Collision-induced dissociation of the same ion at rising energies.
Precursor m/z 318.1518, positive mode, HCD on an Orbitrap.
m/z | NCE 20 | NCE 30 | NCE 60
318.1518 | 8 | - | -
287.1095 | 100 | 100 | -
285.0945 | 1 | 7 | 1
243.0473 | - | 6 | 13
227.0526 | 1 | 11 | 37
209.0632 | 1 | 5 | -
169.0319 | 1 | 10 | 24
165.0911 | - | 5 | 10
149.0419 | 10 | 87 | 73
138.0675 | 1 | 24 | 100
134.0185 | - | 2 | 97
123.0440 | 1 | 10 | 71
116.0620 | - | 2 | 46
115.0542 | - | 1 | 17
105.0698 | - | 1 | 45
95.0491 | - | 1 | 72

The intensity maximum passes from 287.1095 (C17H19O2S+) at low energy to 138.0675 (C8H10O2+) at high energy.
Adduct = [M+H]+
Formula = C18H23NO2S
Smiles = CNC(C)Cc1ccccc1Sc1ccc(OC)c(OC)c1
Name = N-(2-{2-[(3,4-dimethoxyphenyl)sulfanyl]phenyl}-1-methylethyl)-N-methylamine
